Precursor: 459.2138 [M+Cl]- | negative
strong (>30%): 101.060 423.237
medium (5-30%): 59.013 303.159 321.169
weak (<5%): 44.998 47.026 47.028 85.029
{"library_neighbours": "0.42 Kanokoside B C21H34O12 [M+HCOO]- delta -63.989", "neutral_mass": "424.2461", "candidate_formulas": "C22H39F3S2 (-0.3 ppm), C12H29F5N10O (-0.5 ppm), C23H36O7 (-4.0 ppm); 34 CHNOPSFCl formulas within 5 ppm", "formula": "C23H36O7", "fragments": "423.237 C23H35O7-, 321.169 C18H25O5-, 303.159 C18H23O4-, 101.060 C5H9O2-, 59.013 C2H3O2-", "rdbe": "6", "class": "Medium-chain hydroxy acids and derivatives", "smiles": "CCC(C)C(=O)OC1CC(O)C=C2C=CC(C)C(CCC(O)CC(O)CC(=O)O)C21", "name": "pravastatin", "main_family": "Trichocomaceae", "instrument": "Orbitrap ID-X", "collision_energy": "stepped or merged NCE 15/20/60"}
